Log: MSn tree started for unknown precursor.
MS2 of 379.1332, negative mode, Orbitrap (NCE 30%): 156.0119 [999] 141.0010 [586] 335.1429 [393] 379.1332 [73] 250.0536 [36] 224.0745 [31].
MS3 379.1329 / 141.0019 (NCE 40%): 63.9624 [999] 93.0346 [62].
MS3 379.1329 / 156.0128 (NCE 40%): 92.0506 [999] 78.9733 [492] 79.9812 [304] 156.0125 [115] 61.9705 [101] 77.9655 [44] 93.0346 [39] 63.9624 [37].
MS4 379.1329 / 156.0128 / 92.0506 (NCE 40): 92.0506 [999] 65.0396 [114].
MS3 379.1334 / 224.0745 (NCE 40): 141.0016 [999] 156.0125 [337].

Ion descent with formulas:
C18H23N2O5S-, minus C12H18N2O3 gives C6H5O2S-
C18H23N2O5S-, minus C12H17NO3 gives C6H6NO2S-, minus O2S gives C6H6N-
C18H23N2O5S-, minus C7H9NO3 gives C11H14NO2S-
Q: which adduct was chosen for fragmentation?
[M-H]-
What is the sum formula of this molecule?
C18H24N2O5S
Q: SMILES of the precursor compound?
C=CCC(C)NC(=O)C1CCN(S(=O)(=O)c2ccc(C(=O)O)cc2)CC1
